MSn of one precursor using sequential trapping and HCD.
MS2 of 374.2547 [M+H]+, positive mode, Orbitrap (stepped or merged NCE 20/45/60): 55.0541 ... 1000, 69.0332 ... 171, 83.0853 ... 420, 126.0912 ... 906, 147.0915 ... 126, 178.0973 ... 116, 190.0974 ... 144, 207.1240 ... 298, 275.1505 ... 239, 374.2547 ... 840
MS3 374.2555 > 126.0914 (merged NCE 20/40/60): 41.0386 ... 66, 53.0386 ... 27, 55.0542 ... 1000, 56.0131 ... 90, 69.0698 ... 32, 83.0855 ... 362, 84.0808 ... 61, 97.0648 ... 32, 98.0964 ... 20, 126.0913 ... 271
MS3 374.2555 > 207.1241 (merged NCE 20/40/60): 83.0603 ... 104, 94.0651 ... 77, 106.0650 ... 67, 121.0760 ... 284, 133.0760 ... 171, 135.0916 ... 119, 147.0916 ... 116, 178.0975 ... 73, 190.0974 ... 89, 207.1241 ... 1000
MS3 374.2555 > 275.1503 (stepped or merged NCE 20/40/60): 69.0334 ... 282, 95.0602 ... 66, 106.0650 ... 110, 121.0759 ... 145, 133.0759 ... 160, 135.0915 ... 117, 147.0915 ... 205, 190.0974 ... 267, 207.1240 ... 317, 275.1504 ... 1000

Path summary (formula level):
C20H32N5O2+ -(C13H20N4O)-> C7H12NO+
C20H32N5O2+ -(C10H17NO)-> C10H15N4O+
C20H32N5O2+ -(C6H13N)-> C14H19N4O2+
Q: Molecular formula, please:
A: C20H31N5O2
Q: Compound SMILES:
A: CC1CCN(C(=O)N2CC(CNC(=O)C3CC3)C(c3cncn3C)C2)CC1
